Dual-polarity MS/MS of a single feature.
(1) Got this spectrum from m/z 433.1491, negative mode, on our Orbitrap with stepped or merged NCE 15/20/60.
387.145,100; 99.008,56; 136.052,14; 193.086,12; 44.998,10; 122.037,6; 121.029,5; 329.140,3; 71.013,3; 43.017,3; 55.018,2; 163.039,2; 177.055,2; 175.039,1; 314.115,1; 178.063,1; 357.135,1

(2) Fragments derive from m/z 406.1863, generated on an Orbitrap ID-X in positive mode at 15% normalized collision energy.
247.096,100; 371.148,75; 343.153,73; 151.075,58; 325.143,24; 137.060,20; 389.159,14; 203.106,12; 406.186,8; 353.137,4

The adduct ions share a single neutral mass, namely 388.1509 from 433.1491 as [M+HCOO]-, 388.1525 from 406.1863 as [M+NH4]+.
formula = C21H24O7
fragments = from the [M+HCOO]- precursor, 387.145 C21H23O7-, 193.086 C11H13O3-, 136.052 C8H8O2-, 99.008 C4H3O3-, 44.998 CHO2-
smiles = COc1cc(CC2(O)C(=O)OCC2Cc2ccc(OC)c(OC)c2)ccc1O
name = Trachelogenin
